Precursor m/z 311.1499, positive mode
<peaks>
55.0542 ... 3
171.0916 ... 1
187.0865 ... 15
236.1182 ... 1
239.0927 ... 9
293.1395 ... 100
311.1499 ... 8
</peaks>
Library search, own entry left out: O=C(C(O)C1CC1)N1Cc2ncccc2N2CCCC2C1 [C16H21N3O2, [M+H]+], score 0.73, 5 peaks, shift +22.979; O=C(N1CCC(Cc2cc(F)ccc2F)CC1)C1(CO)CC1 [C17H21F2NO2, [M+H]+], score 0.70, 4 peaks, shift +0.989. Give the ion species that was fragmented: [M+H]+. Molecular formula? C17H18N4O2. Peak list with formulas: 293.1395 C17H17N4O+; 239.0927 C13H11N4O+; 187.0865 C11H11N2O+; 55.0542 C4H7+. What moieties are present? alcohol, benzene ring, pyrazole. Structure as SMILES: OC(c1ccccc1)c1cnn(Cc2nc(CC3CC3)no2)c1. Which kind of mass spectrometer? Orbitrap ID-X. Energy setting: NCE 15%.
